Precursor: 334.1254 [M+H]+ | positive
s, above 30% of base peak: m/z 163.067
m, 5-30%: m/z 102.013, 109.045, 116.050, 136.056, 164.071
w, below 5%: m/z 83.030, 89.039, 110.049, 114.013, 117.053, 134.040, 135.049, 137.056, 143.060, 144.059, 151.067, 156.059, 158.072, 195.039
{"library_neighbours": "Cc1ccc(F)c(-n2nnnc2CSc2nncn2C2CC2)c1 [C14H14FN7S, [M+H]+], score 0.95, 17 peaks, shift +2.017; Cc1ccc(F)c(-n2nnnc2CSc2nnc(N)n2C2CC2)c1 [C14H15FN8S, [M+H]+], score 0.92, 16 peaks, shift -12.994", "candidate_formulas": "C9H20FN3O9 (-0.7 ppm), C18H17F2NO3 (+1.4 ppm), C14H16FN7S (+2.8 ppm); 61 CHNOPSFCl formulas within 10 ppm", "formula": "C14H16FN7S", "fragments": "114.013 C3H4N3S+, 109.045 C7H6F+, 102.013 C2H4N3S+, 89.039 C7H5+", "diagnostic_ions": "109.045 = fluorobenzyl", "groups": "thioether; benzene ring; aryl fluoride", "smiles": "Cc1ccc(F)c(-n2nnnc2CSc2nncn2C(C)C)c1", "instrument": "Bruker timsTOF Pro 2", "collision_energy": "40 eV", "ccs": "179.1"}
